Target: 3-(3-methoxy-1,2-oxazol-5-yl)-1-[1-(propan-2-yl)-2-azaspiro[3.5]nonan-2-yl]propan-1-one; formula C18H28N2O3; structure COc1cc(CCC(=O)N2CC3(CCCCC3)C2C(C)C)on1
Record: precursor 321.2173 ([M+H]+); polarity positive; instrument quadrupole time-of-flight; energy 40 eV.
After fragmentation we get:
Dominant, >30%: 154.050,126.055,95.086
Intermediate, 5-30%: 112.040,112.112,81.070,67.054
Minor, <5%: 109.102
CCS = 180.1
